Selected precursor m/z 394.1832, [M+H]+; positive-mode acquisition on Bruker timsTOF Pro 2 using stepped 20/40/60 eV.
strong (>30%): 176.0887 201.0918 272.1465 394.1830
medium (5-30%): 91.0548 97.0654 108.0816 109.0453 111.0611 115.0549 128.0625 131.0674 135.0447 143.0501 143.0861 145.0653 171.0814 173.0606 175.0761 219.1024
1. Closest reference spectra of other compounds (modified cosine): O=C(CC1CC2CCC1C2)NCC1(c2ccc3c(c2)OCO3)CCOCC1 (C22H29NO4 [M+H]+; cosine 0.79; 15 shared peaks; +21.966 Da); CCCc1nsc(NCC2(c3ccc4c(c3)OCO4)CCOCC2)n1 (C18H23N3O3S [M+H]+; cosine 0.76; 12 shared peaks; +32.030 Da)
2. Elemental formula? C21H25F2NO4
3. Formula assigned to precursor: C21H26F2NO4+
4. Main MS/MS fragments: 272.1465 C14H20F2NO2+, 176.0887 C8H12F2NO+, 131.0674 C7H9F2+, 109.0453 C7H6F+, 97.0654 C6H9O+
5. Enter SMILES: O=C(NCC1(c2ccc3c(c2)OCO3)CCOCC1)C1CCCC2C1C2(F)F
